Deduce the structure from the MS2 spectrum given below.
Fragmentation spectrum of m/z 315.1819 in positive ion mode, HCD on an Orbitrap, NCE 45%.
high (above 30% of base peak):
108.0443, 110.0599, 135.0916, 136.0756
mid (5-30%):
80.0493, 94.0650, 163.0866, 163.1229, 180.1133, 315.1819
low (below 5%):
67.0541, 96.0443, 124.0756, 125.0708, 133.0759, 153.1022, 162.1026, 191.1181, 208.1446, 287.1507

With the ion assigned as [M+H]+, the free molecule has mass 315.1819 - 1.0073 = 314.1746.
Mass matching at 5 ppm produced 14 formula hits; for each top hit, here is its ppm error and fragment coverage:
C17H22N4O2 +1.1 ppm, 100%
C14H23FN4O3 -2.5 ppm, 100%
C12H23ClN8 +3.8 ppm, 41%
C15H27N2O3P -4.2 ppm, 96%
C16H27ClN2O2 -4.7 ppm, 89%
Parsimony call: C17H22N4O2 (+1.1 ppm, RDBE 9) beats C14H23FN4O3, which covers the fragments equally but needs more heteroatom kinds.
Which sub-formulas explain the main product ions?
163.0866 C9H11N2O+, loss of C8H12N2O
136.0756 C8H10NO+, loss of C9H13N3O
135.0916 C8H11N2+, loss of C9H12N2O2
110.0599 C6H8NO+, loss of C11H15N3O
108.0443 C6H6NO+, loss of C11H17N3O
Best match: CCOc1ncccc1CNC(=O)C1CCc2nc(C)[nH]c2C1 [C17H22N4O2]
Stereochemical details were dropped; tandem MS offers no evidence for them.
